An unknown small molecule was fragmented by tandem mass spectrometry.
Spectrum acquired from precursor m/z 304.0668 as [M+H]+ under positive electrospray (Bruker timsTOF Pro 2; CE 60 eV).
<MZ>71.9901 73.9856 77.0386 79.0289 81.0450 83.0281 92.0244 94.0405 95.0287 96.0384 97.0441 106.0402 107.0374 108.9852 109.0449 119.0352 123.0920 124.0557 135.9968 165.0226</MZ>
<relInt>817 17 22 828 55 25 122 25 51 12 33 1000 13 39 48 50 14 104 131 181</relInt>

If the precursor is [M+H]+, then M = 304.0668 - 1.0073 = 303.0595 Da.
Against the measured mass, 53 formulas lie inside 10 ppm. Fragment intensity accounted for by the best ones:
C13H10FN5OS +1.7 ppm, 100%
C10H11F2N5O2S -2.1 ppm, 100%
C11H15FN3O2PS -3.8 ppm, 100%
C12H15ClFN3OS -4.3 ppm, 100%
C16H9N5S +5.5 ppm, 92%
While C13H10FN5OS and C10H11F2N5O2S explain an equal share of the peaks, the assignment goes to C13H10FN5OS (+1.7 ppm, RDBE 11).
Fragment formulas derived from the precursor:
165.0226 C6H5N4S+, loss of C7H6FNO
135.9968 C5H2N3S+, loss of C8H9FN2O
106.0402 C5H4N3+, loss of C8H7FN2OS
79.0289 C4H3N2+, loss of C9H8FN3OS
71.9901 C2H2NS+, loss of C11H9FN4O
Observed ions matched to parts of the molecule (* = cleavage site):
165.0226 *CSc1ncc(C#N)c(N)n1
135.9968 *Sc1ncc(C#N)c(*)n1
106.0402 *c1ncc(C#N)c(*)n1
The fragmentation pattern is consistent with N#Cc1cnc(SCC(=O)Nc2ccc(F)cc2)nc1N, formula C13H10FN5OS.
